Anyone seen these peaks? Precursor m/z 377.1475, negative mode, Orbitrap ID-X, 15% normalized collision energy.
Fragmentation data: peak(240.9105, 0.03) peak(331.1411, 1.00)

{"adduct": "[M+HCOO]-", "formula": "C17H16N8", "smiles": "c1cc(Nc2cc(C3CC3)[nH]n2)nc(Nc2ccc3nc[nH]c3c2)n1"}
